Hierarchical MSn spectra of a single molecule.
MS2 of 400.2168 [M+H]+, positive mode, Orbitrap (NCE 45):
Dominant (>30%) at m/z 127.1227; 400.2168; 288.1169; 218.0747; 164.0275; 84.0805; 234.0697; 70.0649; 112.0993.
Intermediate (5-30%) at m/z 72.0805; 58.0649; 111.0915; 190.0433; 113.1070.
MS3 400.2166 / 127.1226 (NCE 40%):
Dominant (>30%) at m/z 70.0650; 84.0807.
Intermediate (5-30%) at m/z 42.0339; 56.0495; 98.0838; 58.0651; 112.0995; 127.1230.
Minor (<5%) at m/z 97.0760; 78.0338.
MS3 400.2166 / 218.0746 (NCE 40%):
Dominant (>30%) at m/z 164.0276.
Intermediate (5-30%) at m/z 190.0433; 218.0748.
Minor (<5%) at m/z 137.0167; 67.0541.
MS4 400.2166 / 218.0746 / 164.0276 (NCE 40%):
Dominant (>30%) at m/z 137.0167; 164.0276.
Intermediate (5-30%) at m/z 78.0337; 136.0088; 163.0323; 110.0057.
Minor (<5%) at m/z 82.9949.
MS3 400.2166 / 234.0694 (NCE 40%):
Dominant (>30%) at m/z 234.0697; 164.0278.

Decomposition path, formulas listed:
C21H30N5OS+, minus C14H15N3OS gives C7H15N2+
C21H30N5OS+, minus C10H18N2O gives C11H12N3S+, minus C4H6 gives C7H6N3S+
C21H30N5OS+, minus C10H18N2 gives C11H12N3OS+
Question: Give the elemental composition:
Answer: C21H29N5OS
Question: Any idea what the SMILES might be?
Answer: CCN1CCN(CC#CCOC2CCN(c3nc4cnccc4s3)CC2)CC1
